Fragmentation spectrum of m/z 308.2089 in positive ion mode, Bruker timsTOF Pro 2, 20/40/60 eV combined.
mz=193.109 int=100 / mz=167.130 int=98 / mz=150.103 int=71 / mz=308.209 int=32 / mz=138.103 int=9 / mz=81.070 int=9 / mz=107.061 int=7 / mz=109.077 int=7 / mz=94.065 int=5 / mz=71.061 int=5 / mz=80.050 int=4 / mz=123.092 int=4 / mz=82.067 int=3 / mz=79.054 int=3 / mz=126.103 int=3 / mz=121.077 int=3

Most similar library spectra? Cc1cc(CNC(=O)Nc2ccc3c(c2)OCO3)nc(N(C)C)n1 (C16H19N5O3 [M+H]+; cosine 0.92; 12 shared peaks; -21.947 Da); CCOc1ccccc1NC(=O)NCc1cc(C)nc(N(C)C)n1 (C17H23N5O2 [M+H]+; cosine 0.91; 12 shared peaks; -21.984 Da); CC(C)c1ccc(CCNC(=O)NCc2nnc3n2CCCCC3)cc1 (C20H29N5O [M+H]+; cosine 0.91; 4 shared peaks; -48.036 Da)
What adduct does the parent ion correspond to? [M+H]+
Write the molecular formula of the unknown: C15H25N5O2
What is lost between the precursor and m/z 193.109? C6H13NO
2D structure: Cc1cc(CNC(=O)NC2(CO)CCCC2)nc(N(C)C)n1
